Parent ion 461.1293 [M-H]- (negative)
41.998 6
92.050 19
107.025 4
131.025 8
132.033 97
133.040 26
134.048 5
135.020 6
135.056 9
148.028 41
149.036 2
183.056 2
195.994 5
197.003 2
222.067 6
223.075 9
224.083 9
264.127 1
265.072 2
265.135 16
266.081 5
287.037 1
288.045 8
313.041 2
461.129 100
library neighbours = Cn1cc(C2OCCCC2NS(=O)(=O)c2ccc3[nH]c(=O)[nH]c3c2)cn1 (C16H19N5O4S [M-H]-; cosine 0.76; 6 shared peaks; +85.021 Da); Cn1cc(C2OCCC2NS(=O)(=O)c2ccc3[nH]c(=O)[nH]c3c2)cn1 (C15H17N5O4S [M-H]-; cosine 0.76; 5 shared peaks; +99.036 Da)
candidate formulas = C16H21ClF6N6O (-0.8 ppm), C24H22N4O4S (+0.9 ppm), C21H29ClFO6P (-1.8 ppm), C12H28ClF4N6O2PS (+2.0 ppm); 166 CHNOPSFCl formulas within 5 ppm
formula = C24H22N4O4S
fragments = 133.040 C7H5N2O-; 132.033 C7H4N2O-; 92.050 C6H6N-
smiles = C(=O)(NCc1ccc2c(c1)CCC2)c1ccc(NS(=O)(=O)c2ccc3[nH]c(=O)[nH]c3c2)cc1
instrument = Orbitrap ID-X
collision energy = stepped or merged NCE 20/60
